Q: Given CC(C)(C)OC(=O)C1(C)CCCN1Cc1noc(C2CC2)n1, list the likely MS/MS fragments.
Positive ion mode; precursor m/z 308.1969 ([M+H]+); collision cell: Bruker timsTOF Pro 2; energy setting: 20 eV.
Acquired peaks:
MZ=114.092 | int=0.055 | annotation=C6H12NO+
MZ=123.092 | int=0.020
MZ=142.087 | int=1.000 | annotation=C7H12NO2+
MZ=167.082 | int=0.021
MZ=184.109 | int=0.028 | annotation=C8H14N3O2+
MZ=206.130 | int=0.065 | annotation=C11H16N3O+
MZ=252.135 | int=0.794 | annotation=C12H18N3O3+
Collision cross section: 176.3
